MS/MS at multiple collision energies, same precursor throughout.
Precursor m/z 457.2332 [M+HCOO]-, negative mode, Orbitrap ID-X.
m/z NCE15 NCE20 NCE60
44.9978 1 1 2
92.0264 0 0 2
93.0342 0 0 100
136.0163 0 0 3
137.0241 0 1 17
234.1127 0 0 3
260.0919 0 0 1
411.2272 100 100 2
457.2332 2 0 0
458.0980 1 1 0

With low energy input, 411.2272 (C24H31N2O4-) is the prominent product ion; with high energy input, 93.0342 (C6H5O-) is.
- Write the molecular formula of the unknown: C24H32N2O4
- What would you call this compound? trans-AUCB
- What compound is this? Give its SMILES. O=C(NC1CCC(Oc2ccc(C(=O)O)cc2)CC1)NC12CC3CC(CC(C3)C1)C2
